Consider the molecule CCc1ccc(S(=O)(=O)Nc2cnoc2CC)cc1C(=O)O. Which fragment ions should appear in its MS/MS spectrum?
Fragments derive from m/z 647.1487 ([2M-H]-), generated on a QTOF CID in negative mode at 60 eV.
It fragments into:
MAJOR (over 30%): [149.0606 [C9H9O2-] 169.0332 [C8H9O2S-] 213.0229 [C9H9O4S-]]
MODERATE (5 to 30%): [151.0225 [C8H7OS-] 167.0171 [C8H7O2S-]]
MINOR (up to 5%): [175.0183 [C5H7N2O3S-]]
CCS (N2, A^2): 234.7
